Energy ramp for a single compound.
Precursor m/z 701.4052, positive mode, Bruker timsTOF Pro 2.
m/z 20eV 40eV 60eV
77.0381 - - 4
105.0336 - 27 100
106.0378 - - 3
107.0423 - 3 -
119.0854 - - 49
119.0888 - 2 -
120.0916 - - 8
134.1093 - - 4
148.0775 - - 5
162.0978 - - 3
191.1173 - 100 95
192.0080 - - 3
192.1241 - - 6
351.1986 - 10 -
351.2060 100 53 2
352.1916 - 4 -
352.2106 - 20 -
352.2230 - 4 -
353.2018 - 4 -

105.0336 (C7H5O+) becomes the base peak at high energy, while 351.2060 (C22H27N2O2+) holds that role at low energy.
Question: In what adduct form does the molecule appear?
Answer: [2M+H]+
Question: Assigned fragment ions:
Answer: 351.2060 C22H27N2O2+; 191.1173 C11H15N2O+; 119.0854 C9H11+; 105.0336 C7H5O+
Question: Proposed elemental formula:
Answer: C22H26N2O2
Question: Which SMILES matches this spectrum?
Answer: Cc1ccc(CCC(=O)N2CCN(C(=O)c3ccccc3)CC2)c(C)c1
